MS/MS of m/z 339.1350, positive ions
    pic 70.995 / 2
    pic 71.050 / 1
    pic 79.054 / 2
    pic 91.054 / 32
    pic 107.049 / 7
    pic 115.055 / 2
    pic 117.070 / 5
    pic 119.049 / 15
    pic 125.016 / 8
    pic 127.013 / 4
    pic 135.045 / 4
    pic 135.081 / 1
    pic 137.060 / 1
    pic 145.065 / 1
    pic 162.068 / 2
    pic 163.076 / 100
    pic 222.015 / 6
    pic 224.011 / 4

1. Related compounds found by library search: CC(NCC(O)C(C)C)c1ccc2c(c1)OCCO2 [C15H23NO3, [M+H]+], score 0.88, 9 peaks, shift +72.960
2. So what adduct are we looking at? [M+H]+
3. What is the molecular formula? C19H18N2O4
4. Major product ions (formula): 163.076 C10H11O2+, 119.049 C8H7O+, 91.054 C7H7+
5. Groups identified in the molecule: amide, nitrile, benzene ring
6. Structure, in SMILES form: N#Cc1ccccc1OCC(=O)NCCc1ccc2c(c1)OCCO2
7. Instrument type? Bruker timsTOF Pro 2
8. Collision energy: 40 eV
9. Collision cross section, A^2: 177.4
